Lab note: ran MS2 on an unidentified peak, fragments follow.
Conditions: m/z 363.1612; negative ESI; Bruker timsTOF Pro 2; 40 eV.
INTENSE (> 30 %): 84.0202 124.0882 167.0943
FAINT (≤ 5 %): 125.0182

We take [M-H]-, so the intact neutral weighs 363.1612 + 1.0073 = 364.1685 Da.
Taking C16H24N6O2S from the 72 candidates at 10 ppm (+0.9 ppm error, RDBE 8).
Identify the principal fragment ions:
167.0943 C7H11N4O-, loss of C9H12N2OS
125.0182 C5H5N2S-, loss of C11H18N4O2
124.0882 C6H10N3-, loss of C10H13N3O2S
84.0202 C2H2N3O-, loss of C14H21N3OS
Product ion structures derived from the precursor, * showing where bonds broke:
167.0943 *N1CCC(n2cn[nH]c2=O)CC1
125.0182 *Cc1nc(C)sc1N*
84.0202 *n1cn[nH]c1=O
So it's Cc1nc(CC(C)C)c(NC(=O)N2CCC(n3cn[nH]c3=O)CC2)s1, which fits C16H24N6O2S.
